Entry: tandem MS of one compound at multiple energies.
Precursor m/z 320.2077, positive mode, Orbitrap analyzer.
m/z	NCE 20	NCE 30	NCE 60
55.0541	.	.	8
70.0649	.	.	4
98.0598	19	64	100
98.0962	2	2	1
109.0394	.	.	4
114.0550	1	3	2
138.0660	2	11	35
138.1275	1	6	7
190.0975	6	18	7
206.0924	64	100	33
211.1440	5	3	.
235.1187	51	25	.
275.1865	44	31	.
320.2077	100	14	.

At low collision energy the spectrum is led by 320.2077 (C16H26N5O2+); at high energy, 98.0598 (C5H8NO+) takes over.
{"adduct": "[M+H]+", "formula": "C16H25N5O2", "smiles": "Cc1cc(=O)nc(N2CCC(C(N)=O)(N3CCCCC3)CC2)[nH]1"}
